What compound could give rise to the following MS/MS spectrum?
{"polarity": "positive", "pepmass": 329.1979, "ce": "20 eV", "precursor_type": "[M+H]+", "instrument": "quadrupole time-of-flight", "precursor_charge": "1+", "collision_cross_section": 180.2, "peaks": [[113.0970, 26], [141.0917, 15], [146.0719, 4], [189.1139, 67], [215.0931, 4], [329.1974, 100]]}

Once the [M+H]+ adduct is accounted for, M = 329.1979 - 1.0073 = 328.1906 Da.
Entry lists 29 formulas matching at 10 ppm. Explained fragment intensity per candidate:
C9H26FN8O2P +1.8 ppm, 100%
C18H24N4O2 +2.1 ppm, 100%
C16H29N2O3P -2.9 ppm, 100%
C17H29ClN2O2 -3.5 ppm, 100%
C17H28O6 +6.2 ppm, 97%
Tie-break: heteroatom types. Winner C18H24N4O2 (+2.1 ppm, RDBE 9); runner-up C16H29N2O3P needs more element kinds.
Reading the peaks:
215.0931 C11H11N4O+, loss of C7H14O
189.1139 C10H13N4+, loss of C8H12O2
146.0719 C8H8N3+, loss of C10H17NO2
141.0917 C8H13O2+, loss of C10H12N4
113.0970 C7H13O+, loss of C11H12N4O
Likely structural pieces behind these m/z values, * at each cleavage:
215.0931 *C(=O)N1CCN(c2ncccc2C#N)CC1
189.1139 *N1CCN(c2ncccc2C#N)CC1
141.0917 *C(=O)C1CCCOC1CC
113.0970 *C1CCCOC1CC
Everything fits CCC1OCCCC1C(=O)N1CCN(c2ncccc2C#N)CC1, a C18H24N4O2 molecule.
Caveat: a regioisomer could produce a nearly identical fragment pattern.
